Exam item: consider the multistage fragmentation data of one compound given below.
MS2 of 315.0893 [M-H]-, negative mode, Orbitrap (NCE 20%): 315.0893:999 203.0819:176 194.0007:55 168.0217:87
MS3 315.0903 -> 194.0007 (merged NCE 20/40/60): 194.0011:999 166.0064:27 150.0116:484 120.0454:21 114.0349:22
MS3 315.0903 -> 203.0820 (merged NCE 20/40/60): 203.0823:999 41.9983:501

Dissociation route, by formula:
C17H16ClN2O2- -(C8H11N)-> C9H5ClNO2-
C17H16ClN2O2- -(C6H5Cl)-> C11H11N2O2-
Formula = C17H17ClN2O2
Smiles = CC(NC(=O)CNC(=O)c1cccc(Cl)c1)c1ccccc1
